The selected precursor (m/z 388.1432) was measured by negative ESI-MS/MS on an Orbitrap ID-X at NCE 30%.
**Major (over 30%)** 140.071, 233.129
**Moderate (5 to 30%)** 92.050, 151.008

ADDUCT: [M+Cl]-
FORMULA: C20H23N3O3
FRAGMENTS: 233.129 C13H17N2O2-; 140.071 C7H10NO2-; 92.050 C6H6N-
SMILES: O=C(Nc1ccccc1)NC1CCCC(OC(=O)Nc2ccccc2)C1
